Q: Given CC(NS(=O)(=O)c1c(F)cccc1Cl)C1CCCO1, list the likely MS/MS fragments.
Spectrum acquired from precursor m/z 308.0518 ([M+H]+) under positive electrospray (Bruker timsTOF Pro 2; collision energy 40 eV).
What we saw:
<peaks>
[70.067]=8 [C4H8N+]
[79.055]=51
[81.071]=23 [C6H9+]
[99.080]=100 [C6H11O+]
[128.990]=15 [C6H3ClF+]
[144.986]=19
[157.000]=13 [C6H4FNOS+]
[192.954]=52 [C6H3ClFO2S+]
</peaks>
